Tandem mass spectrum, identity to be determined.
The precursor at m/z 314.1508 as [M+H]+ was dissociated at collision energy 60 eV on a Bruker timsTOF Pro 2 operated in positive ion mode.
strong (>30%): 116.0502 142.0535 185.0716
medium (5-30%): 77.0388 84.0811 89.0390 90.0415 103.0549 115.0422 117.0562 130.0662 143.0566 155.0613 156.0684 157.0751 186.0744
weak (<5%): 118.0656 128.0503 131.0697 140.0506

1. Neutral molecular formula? C17H19N3O3
2. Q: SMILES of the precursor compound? Cc1cc(C(=O)N2CCCCC2C(=O)O)nn1-c1ccccc1
